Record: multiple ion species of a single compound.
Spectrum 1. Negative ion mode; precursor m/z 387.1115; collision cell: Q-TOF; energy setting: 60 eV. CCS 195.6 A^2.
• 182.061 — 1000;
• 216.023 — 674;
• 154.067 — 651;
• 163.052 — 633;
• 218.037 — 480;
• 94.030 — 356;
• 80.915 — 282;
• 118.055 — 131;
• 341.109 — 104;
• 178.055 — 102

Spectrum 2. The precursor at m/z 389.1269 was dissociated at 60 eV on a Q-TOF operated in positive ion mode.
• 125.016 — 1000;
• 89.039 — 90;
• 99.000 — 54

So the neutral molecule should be 388.1188 from 387.1115 as [M-H]-; 388.1196 from 389.1269 as [M+H]+.
Question: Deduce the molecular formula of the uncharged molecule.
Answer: C20H21ClN2O4
Question: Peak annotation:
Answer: from the [M+H]+ precursor, 125.016 C7H6Cl+, 89.039 C7H5+
Question: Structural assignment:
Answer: CC1CCC(C(=O)O)CN1C(=O)c1ccc(=O)n(Cc2ccccc2Cl)c1
